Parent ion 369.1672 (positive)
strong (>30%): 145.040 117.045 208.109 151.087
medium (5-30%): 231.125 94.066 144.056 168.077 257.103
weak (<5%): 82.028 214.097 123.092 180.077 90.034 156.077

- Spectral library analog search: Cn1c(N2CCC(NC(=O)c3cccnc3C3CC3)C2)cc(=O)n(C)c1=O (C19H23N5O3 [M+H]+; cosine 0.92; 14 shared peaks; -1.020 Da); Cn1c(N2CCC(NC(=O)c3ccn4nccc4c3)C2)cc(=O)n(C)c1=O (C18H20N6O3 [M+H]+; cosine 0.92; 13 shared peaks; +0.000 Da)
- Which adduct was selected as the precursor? [M+H]+
- MolecularFormula: C18H20N6O3
- Main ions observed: 208.109 C10H14N3O2+, 145.040 C8H5N2O+, 117.045 C7H5N2+
- From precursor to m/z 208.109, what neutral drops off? C8H7N3O
- SMILES: Cn1c(N2CCC(NC(=O)c3cc4cccn4cn3)C2)cc(=O)n(C)c1=O
- Instrument: Bruker timsTOF Pro 2
- Which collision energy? 40 eV
- Collision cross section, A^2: 187.8
